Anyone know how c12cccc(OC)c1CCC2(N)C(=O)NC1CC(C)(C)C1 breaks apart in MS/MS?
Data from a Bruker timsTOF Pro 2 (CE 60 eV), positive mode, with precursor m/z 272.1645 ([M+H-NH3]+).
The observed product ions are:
89.0390 = 6; 91.0549 = 18; 102.0472 = 5; 103.0546 = 3; 104.0625 = 5
107.0500 = 4; 115.0552 = 100; 117.0698 = 4; 118.0665 = 4; 119.0736 = 3
131.0502 = 10; 132.0577 = 6; 145.0660 = 4; 146.0609 = 3; 147.0685 = 3
175.0626 = 6
